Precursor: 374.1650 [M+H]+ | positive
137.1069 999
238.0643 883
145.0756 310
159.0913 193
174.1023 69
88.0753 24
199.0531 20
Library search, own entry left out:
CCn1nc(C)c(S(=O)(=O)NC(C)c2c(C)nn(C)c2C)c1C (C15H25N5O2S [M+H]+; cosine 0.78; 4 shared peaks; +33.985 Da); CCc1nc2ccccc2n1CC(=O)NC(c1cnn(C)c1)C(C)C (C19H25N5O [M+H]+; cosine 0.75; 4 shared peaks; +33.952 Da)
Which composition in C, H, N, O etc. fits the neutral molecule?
C18H23N5O2S
What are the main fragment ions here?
238.0643 C10H12N3O2S+; 145.0756 C9H9N2+; 137.1069 C8H13N2+
Can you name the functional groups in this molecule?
sulfonamide; benzene ring; pyrazole
Compound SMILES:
Cn1nc2c(c1S(=O)(=O)NCCc1nn(C)c3ccccc13)CCCC2
Which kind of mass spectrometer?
Orbitrap ID-X
Energy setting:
NCE 30
